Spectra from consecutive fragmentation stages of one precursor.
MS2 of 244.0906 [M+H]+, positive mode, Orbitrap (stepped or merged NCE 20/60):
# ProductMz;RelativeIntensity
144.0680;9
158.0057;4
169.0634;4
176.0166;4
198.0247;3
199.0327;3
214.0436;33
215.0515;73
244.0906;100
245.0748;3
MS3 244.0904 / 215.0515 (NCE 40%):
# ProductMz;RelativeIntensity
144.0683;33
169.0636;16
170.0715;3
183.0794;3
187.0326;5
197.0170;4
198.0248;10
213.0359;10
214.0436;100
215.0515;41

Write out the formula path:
C13H14N3S+, minus C2H5 gives C11H9N3S+
- Molecular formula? C13H13N3S
- Inferred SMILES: n1c(CCC)sc2c1c(N)nc1ccccc12
